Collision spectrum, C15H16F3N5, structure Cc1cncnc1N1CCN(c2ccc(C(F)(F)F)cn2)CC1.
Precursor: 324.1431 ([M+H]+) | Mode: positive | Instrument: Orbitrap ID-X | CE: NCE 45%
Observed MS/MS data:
215.079; 100 / 136.087; 56 / 304.137; 13 / 163.098; 10 / 109.076; 8 / 189.063; 8 / 324.143; 5 / 162.102; 4 / 169.057; 4 / 235.079; 3 / 216.075; 2
